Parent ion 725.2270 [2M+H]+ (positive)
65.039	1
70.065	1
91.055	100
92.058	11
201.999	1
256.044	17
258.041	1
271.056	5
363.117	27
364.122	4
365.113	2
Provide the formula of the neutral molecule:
C18H19FN2O3S
Which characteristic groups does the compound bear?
amide, sulfonamide, benzene ring, pyrrolidine, aryl fluoride
Any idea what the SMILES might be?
O=C(NCc1ccccc1)c1ccc(F)c(S(=O)(=O)N2CCCC2)c1
Which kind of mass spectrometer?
Bruker timsTOF Pro 2
CE:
60 eV
Collision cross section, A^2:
264.9
